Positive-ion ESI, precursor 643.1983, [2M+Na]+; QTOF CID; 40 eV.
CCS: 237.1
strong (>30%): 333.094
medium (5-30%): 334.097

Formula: C14H13F3N4O
Fragments: 333.094 C14H13F3N4NaO+
Rdbe: 9
